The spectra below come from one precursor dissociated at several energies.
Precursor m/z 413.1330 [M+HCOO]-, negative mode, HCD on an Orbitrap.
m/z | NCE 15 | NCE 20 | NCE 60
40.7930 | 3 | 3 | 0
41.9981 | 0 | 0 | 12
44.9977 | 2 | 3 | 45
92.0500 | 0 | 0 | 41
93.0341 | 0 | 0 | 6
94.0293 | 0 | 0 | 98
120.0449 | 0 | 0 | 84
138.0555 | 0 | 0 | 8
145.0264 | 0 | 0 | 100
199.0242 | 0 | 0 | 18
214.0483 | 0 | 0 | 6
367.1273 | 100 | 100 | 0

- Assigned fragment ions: 367.1273 C18H18F3N2O3-, 120.0449 C7H6NO-, 94.0293 C5H4NO-, 92.0500 C6H6N-, 41.9981 CNO-
- what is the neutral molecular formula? C18H19F3N2O3
- SMILES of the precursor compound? COCCn1cc(C(=O)NC(C)c2cccc(C(F)(F)F)c2)ccc1=O
